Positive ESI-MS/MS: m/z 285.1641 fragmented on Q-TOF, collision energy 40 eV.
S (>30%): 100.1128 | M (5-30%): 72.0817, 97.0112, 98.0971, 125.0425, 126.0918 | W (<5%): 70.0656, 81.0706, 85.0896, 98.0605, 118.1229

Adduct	[M+H]+
Formula	C14H24N2O2S
Smiles	CCN(CC(C)(C)O)C(=O)NC(C)Cc1ccsc1
